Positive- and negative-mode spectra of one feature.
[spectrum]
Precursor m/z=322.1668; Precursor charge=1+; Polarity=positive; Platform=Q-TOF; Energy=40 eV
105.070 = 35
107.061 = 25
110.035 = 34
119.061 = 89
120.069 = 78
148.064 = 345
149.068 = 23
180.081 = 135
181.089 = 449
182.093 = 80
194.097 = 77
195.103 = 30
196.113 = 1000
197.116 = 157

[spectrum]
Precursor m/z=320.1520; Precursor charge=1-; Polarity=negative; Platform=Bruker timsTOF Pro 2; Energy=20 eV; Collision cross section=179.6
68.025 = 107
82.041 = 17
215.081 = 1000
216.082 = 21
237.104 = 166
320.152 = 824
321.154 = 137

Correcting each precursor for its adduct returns 321.1595 from 322.1668 as [M+H]+; 321.1593 from 320.1520 as [M-H]-.
1. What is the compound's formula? C18H19N5O
2. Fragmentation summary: from the [M+H]+ precursor, 196.113 C14H14N+, 181.089 C13H11N+, 180.081 C13H10N+, 120.069 C7H8N2+, 119.061 C7H7N2+
3. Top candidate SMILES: Cc1ccc(CC(NC(=O)Cn2cncn2)c2ccccn2)cc1
